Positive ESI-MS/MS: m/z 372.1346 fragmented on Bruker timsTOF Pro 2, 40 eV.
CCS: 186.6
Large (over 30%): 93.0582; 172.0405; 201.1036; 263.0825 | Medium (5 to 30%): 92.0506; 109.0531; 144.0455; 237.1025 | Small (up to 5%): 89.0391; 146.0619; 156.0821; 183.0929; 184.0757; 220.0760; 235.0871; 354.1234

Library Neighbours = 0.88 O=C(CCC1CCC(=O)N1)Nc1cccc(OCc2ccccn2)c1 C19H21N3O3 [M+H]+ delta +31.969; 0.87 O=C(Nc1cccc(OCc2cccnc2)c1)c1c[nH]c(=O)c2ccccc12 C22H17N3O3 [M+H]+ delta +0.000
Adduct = [M+H]+
Candidate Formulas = C22H17N3O3 (+0.9 ppm), C9H22ClF4N7S (-2.4 ppm), C16H28Cl2FNOS (+5.5 ppm); 96 CHNOPSFCl formulas within 10 ppm
Formula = C22H17N3O3
Precursor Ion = C22H18N3O3+
Fragments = 263.0825 C16H11N2O2+, 237.1025 C15H13N2O+, 201.1036 C12H13N2O+, 172.0405 C10H6NO2+, 144.0455 C9H6NO+, 109.0531 C6H7NO+, 93.0582 C6H7N+, 92.0506 C6H6N+
Smiles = c12ccccc1c(C(=O)Nc1cccc(OCc3ccccn3)c1)c[nH]c2=O
